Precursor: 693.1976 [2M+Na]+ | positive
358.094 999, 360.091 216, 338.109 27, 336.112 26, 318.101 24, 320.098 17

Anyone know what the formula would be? C16H18ClN3O3. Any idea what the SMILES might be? CNC(=O)CC1(O)CCCN(C(=O)c2cc(C#N)ccc2Cl)C1. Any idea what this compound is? 2-[1-(2-chloro-5-cyanobenzoyl)-3-hydroxypiperidin-3-yl]-N-methylacetamide. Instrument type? Bruker timsTOF Pro 2. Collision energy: 40 eV. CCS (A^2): 242.4.
